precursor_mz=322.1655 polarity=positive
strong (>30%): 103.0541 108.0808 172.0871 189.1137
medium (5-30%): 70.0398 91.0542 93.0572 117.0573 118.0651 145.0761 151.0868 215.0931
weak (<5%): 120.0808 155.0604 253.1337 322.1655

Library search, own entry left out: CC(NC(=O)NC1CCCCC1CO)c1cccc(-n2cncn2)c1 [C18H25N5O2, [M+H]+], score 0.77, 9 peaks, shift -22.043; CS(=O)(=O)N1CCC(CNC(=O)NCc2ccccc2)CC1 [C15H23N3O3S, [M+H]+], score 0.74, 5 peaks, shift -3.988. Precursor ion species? [M+H]+. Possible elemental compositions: C18H27NS2 (-0.8 ppm), C13H19F4N5 (+1.8 ppm), C18H19N5O (-2.3 ppm); 12 CHNOPSFCl formulas within 5 ppm. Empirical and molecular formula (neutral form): C18H19N5O. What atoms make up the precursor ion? C18H20N5O+. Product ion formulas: 189.1137 C10H13N4+; 172.0871 C10H10N3+; 118.0651 C8H8N+; 108.0808 C7H10N+; 103.0541 C8H7+. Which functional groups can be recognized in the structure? urea, benzene ring. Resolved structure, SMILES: Cc1cccc(NC(=O)NC(Cn2nccn2)c2ccccc2)c1. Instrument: Orbitrap ID-X. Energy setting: stepped or merged NCE 15/20/60.
